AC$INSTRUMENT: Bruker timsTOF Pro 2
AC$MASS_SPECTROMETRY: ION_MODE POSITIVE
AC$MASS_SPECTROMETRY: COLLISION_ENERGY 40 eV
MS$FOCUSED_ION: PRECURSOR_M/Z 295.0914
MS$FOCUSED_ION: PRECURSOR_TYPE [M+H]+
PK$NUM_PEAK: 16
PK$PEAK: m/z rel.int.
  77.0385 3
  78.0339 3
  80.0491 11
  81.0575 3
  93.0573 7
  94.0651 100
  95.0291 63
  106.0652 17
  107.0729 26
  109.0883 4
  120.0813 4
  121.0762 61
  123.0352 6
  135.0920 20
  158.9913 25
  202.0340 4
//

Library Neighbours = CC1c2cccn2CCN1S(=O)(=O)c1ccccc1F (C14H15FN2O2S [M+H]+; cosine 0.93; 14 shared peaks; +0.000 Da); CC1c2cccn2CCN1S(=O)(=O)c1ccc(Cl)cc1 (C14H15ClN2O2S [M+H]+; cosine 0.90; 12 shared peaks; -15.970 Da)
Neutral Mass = 294.0838
Candidate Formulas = C14H15FN2O2S (+1.0 ppm), C11H16F2N2O3S (-2.9 ppm), C11H13F3N2O4 (+4.7 ppm), C6H14ClF3N6O2 (+7.6 ppm), C11H19O7P (-9.2 ppm); 48 CHNOPSFCl formulas within 10 ppm
Formula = C14H15FN2O2S
Precursor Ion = C14H16FN2O2S+
Fragments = 121.0762 C7H9N2+; 95.0291 C6H4F+; 94.0651 C6H8N+
Smiles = CC1c2cccn2CCN1S(=O)(=O)c1ccc(F)cc1
Name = 2-(4-fluorobenzenesulfonyl)-1-methyl-1H,2H,3H,4H-pyrrolo[1,2-a]pyrazine
